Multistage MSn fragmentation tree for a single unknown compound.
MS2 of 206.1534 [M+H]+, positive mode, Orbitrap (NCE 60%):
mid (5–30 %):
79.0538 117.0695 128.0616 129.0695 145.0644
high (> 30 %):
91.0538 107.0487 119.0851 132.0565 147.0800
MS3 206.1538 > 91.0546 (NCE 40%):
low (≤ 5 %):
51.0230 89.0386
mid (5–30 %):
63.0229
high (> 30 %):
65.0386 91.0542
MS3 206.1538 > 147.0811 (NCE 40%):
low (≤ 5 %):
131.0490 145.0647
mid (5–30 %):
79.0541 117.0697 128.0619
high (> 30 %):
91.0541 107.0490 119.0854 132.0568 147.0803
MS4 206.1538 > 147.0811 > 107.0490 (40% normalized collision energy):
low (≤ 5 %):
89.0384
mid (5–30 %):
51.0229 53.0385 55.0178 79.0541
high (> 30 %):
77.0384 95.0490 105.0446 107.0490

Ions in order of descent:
C13H20NO+ -(C6H13NO)-> C7H7+
C13H20NO+ -(C3H9N)-> C10H11O+ -(C3H4)-> C7H7O+
formula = C13H19NO
smiles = CCCNC1CCc2c(O)cccc2C1
